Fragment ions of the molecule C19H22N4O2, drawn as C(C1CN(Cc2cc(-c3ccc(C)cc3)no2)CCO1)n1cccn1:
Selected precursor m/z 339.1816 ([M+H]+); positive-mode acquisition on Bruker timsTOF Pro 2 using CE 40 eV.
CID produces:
70.065  63 / 80.050  24 / 82.065  38 / 84.081  55 / 107.060  151 / 112.076  1000 / 118.065  56 / 125.071  242 / 137.072  61 / 144.081  219 / 172.076  184 / 180.114  556
Collision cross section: 184.4
